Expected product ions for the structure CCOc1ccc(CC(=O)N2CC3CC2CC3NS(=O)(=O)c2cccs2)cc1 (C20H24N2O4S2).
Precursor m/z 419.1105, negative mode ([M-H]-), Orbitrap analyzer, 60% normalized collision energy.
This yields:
strong (>30%): 257.0417 [C10H13N2O2S2-] 63.9619 [O2S-]
medium (5-30%): 82.9955 [C4H3S-] 161.9682 [C4H4NO2S2-] 146.9573 [C4H3O2S2-] 64.9697 [HO2S-] 80.0500 [C5H6N-] 96.9986 [C4H3NS-] 144.0118 [C5H6NO2S-]
weak (<5%): 173.0381 [C6H9N2O2S-] 132.0210 [C8H4O2-] 77.9650 [NO2S-] 228.0150 [C9H10NO2S2-]
